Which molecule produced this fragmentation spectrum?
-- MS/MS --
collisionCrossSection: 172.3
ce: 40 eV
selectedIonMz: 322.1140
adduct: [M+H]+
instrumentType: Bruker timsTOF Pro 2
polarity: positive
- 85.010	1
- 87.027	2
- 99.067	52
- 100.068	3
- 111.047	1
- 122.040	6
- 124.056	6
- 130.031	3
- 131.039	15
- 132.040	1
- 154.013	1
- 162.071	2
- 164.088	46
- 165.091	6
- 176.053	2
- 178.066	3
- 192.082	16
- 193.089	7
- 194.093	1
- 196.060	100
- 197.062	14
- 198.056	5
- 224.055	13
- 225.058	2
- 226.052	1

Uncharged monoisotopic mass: 321.1060. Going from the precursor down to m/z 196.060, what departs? C4H6N4O. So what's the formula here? C14H16FN5OS. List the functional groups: lactam; aniline nitrogen; thioether; benzene ring; aryl fluoride. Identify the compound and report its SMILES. Cn1c(N)nnc1SC1CCCN(c2ccccc2F)C1=O.
